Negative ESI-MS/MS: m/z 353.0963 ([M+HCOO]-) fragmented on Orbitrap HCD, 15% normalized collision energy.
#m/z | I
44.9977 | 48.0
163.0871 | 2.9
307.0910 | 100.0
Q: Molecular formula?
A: C18H16N2OS
Q: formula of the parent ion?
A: C19H17N2O3S-
Q: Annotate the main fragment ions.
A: 307.0910 C18H15N2OS-
Q: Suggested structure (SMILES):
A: CC(NC(=O)c1ccc(-c2cccs2)nc1)c1ccccc1
Q: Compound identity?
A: N-(1-PHENYLETHYL)-6-(THIOPHEN-2-YL)PYRIDINE-3-CARBOXAMIDE
